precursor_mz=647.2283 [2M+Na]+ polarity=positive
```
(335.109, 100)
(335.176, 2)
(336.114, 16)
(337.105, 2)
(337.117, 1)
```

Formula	C14H15F3N4O
Instrument	Bruker timsTOF Pro 2
Collision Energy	40 eV
Ccs	260.6
